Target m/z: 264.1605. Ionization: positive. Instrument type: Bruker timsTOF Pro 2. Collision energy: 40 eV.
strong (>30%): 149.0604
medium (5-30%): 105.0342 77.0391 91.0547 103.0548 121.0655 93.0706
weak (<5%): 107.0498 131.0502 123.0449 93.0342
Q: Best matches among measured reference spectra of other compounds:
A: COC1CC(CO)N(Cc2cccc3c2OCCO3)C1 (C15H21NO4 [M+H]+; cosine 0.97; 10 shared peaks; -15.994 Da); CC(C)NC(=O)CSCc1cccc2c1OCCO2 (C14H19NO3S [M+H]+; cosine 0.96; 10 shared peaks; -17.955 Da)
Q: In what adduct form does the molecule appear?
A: [M+H]+
Q: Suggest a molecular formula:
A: C15H21NO3
Q: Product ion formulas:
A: 149.0604 C9H9O2+, 121.0655 C8H9O+, 107.0498 C7H7O+, 105.0342 C7H5O+, 103.0548 C8H7+, 93.0706 C7H9+, 91.0547 C7H7+, 77.0391 C6H5+
Q: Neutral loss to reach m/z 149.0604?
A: C6H13NO
Q: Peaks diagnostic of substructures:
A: 91.0547 = benzyl/tropylium, 77.0391 = phenyl
Q: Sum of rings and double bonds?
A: 6
Q: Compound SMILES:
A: OC1CCC(NCc2cccc3c2OCCO3)CC1
